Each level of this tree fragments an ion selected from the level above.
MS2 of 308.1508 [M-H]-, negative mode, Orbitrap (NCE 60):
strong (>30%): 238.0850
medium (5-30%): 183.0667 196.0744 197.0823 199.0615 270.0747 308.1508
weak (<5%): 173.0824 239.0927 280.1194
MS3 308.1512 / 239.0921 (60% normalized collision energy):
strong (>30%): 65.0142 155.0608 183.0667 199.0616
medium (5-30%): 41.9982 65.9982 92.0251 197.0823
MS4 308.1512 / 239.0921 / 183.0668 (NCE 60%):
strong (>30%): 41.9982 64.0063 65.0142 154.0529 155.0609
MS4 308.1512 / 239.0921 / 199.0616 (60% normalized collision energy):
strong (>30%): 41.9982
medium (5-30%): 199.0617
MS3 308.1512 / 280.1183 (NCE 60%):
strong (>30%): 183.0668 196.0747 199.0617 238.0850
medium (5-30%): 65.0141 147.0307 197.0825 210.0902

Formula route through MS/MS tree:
C17H18N5O-, minus C4H7N gives C13H11N4O-, minus C3H4O gives C10H7N4-
C17H18N5O-, minus C4H7N gives C13H11N4O-, minus C3H4 gives C10H7N4O-
C17H18N5O-, minus C2H4 gives C15H14N5O-
Q: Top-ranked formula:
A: C17H19N5O
Q: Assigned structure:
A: Cc1cccc(-c2nc3nc(CN4CCCC4)cc(=O)n3[nH]2)c1
Q: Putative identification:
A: 2-(3-METHYLPHENYL)-5-[(PYRROLIDIN-1-YL)METHYL]-4H,7H-[1,2,4]TRIAZOLO[1,5-A]PYRIMIDIN-7-ONE
